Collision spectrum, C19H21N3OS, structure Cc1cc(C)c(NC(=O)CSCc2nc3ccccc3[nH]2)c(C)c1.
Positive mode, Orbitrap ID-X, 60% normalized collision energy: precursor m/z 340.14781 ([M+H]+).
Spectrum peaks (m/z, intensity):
- Tall (over 30%): 163.03238 [C8H7N2S+]
- Medium (5 to 30%): 131.06023 [C8H7N2+] 132.06804 [C8H8N2+] 119.06026 [C7H7N2+] 136.11195 [C9H14N+]
- Short (up to 5%): 177.04746 [C9H9N2S+] 121.08838 [C8H11N+]
